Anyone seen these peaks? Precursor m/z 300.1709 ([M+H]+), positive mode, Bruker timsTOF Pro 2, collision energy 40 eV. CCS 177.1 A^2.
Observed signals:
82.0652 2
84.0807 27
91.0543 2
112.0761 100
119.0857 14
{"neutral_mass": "299.1634", "precursor_ion": "C17H22N3O2+", "fragments": "119.0857 C9H11+, 112.0761 C6H10NO+, 84.0807 C5H10N+", "diagnostic_ions": "91.0543 = benzyl/tropylium; 84.0807 = tetrahydropyridinium (piperidine type)", "formula": "C17H21N3O2", "rdbe": "9", "groups": "lactam; benzene ring", "smiles": "Cc1cc(C)cc(Cc2noc(C3CCCC(=O)N3C)n2)c1"}
